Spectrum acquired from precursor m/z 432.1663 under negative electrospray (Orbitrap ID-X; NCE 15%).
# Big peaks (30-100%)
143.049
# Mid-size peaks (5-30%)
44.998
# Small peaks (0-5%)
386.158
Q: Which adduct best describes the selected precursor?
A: [M+HCOO]-
Q: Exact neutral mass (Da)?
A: 387.1682
Q: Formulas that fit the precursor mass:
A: C21H25NO6 (-0.2 ppm), C12H27F2N7OS2 (-1.4 ppm), C15H26FN7S2 (+1.5 ppm), C11H27Cl2N9O2 (+4.2 ppm), C14H23ClFN9O (-4.4 ppm); 41 CHNOPSFCl formulas within 5 ppm
Q: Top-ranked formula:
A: C21H25NO6
Q: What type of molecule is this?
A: Organoheterocyclic compounds / Pyranodioxins
Q: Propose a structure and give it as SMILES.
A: c12ccccc1cccc2OC1OC2COC(C)(C)OC2C(O)C1NC(C)=O
